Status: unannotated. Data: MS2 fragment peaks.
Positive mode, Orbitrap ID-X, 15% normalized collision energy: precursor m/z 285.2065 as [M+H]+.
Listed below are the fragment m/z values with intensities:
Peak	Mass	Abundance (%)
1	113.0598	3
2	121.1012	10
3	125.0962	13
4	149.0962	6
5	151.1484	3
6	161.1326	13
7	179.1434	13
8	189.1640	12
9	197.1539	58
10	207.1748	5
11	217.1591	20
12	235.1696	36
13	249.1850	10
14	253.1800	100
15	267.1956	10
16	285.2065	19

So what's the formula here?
C16H28O4
Putative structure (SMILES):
CCCCCCC1OC23OC1CCC2CCC(O)C3O
